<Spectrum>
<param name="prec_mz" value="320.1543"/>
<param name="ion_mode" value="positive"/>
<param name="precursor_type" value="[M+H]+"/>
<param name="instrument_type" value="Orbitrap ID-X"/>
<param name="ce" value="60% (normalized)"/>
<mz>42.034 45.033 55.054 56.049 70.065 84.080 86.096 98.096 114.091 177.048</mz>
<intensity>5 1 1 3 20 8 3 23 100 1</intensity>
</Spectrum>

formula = C15H21N5OS
smiles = C1CN(CCSc2nnc(-c3ccc(C)cc3)n2N)CCO1
